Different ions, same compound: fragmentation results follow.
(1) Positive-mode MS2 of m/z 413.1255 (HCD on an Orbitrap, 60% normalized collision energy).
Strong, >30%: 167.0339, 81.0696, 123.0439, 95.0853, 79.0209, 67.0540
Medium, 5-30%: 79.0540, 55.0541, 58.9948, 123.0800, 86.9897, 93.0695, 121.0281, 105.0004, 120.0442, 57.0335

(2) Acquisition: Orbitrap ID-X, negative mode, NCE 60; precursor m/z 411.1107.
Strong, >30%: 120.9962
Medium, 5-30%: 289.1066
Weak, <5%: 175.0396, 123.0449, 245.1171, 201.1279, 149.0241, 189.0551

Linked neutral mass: 412.1182 from 413.1255 as [M+H]+; 412.1180 from 411.1107 as [M-H]-
{"formula": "C19H24O8S", "fragments": "from the [M-H]- precursor, 289.1066 C16H17O5-; 120.9962 C3H5O3S-", "class": "Macrolides and analogues", "np_class": "Polyketides / Macrolides", "smiles": "c1c(O)cc(O)c2c1CC(=O)OC(C)CCCC(SCC(O)C(=O)O)CC2=O", "name": "Sumalarin C", "reported_from": "Penicillium sumatraense"}
